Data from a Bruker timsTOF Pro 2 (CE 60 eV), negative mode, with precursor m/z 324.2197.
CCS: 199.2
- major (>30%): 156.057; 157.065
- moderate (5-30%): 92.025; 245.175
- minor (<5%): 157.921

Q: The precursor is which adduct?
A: [M-H]-
Q: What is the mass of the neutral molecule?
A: 325.2266
Q: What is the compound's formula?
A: C19H27N5
Q: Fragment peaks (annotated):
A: 157.065 C9H7N3-; 156.057 C9H6N3-; 92.025 C4H2N3-
Q: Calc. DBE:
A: 9
Q: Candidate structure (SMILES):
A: c1cncc(C(NC2CCN(CC3CCCC3)C2)c2ncc[nH]2)c1
